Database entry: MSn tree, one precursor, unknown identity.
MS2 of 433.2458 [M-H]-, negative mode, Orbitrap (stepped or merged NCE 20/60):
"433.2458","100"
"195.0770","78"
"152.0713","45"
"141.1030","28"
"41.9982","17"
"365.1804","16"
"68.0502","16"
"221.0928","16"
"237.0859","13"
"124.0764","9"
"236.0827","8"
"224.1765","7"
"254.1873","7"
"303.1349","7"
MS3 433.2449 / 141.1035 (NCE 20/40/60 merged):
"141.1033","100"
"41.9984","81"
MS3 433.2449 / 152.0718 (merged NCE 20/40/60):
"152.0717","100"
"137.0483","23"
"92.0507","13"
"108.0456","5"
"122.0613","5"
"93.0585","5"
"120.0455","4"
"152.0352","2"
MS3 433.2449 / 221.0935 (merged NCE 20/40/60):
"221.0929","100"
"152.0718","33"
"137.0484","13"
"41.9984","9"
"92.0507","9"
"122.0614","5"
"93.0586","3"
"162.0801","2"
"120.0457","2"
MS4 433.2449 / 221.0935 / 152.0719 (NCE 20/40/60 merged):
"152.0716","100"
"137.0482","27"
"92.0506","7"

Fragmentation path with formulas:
C22H33N4O5-, minus C15H20N2O4 gives C7H13N2O-
C22H33N4O5-, minus C14H23N3O3 gives C8H10NO2-
C22H33N4O5-, minus C11H20N2O2 gives C11H13N2O3-, minus C3H3NO gives C8H10NO2-
Q: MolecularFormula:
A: C22H34N4O5
Q: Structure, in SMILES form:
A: COC(=O)c1c(C)[nH]c(C(=O)N2CCC(CC(=O)NCCN3CCOCC3)CC2)c1C
